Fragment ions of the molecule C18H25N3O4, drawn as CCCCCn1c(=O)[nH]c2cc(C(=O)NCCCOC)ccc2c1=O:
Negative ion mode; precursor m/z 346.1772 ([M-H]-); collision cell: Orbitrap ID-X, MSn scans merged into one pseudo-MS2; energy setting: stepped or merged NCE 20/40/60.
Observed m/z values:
346.1770 100 C18H24N3O4-
276.0987 39 C13H14N3O4-
41.9982 30 CNO-
231.1137 25 C13H15N2O2-
233.0930 18 C12H13N2O3-
118.0298 17
161.0356 11 C8H5N2O2-
90.0349 3
